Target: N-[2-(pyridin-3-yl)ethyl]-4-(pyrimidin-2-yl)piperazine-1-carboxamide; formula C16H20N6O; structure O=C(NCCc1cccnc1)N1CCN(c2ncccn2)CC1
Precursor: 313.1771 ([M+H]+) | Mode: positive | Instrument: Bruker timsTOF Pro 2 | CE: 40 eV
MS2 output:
Peak|ProductMz|int|Ion
1|80.050|3|C5H6N+
2|93.057|3|C6H7N+
3|95.061|4|C5H7N2+
4|106.065|15|C7H8N+
5|120.056|2|C6H6N3+
6|122.072|100|C6H8N3+
7|133.063|2|
8|148.087|24|C8H10N3+
9|149.080|42|
10|165.114|15|C8H13N4+
11|191.093|20|C9H11N4O+
CCS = 164.0
